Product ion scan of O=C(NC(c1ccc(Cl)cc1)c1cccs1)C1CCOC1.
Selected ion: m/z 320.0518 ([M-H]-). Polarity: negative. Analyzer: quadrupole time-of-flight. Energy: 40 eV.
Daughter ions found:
82.9963 = 100 [C4H3S-] | 114.0563 = 8 [C5H8NO2-] | 131.0176 = 8 | 213.0293 = 3
CCS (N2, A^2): 176.2
